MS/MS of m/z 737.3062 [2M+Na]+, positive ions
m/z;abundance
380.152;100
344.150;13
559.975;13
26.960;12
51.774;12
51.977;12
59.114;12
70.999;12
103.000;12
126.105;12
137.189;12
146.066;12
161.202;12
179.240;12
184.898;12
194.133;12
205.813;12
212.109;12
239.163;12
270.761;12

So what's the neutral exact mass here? 357.1590. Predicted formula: C21H19N5O. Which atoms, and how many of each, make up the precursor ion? C42H38N10NaO2+. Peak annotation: 344.150 C20H18N5O+. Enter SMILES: Cc1nccc(C(=O)NC(c2ccccc2)c2nc3ccccc3n2C)n1. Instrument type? Bruker timsTOF Pro 2. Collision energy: 60 eV. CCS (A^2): 272.9.
